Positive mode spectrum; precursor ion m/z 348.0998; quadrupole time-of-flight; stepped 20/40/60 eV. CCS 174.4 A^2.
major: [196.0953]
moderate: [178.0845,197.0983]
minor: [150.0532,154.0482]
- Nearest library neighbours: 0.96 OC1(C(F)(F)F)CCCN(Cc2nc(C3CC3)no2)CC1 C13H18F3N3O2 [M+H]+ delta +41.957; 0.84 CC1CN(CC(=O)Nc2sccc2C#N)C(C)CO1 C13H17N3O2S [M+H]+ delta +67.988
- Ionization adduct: [M+H]+
- Theoretical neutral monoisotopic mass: 347.0915
- What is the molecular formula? C14H16F3N3O2S
- Peak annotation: 196.0953 C8H13F3NO+; 178.0845 C8H11F3N+
- Elucidated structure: CC(c1nc(-c2cccs2)no1)N1CCCC(O)(C(F)(F)F)C1
